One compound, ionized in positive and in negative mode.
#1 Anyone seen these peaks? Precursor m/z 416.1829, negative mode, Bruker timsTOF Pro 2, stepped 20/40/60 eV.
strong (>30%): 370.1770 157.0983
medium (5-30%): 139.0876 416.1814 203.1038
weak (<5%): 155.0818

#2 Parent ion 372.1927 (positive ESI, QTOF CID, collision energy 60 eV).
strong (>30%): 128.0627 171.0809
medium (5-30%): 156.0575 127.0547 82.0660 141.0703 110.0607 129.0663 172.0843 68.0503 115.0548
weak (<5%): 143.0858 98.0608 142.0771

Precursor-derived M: 371.1847 from 416.1829 as [M+HCOO]-; 371.1854 from 372.1927 as [M+H]+.
{"formula": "C20H25N3O4", "fragments": "from the [M+HCOO]- precursor, 370.1770 C20H24N3O4-, 157.0983 C7H13N2O2-, 139.0876 C7H11N2O-", "smiles": "CNC(=O)CC1CN(C(=O)NCc2cc(OC)c3ccccc3c2)CC1O"}
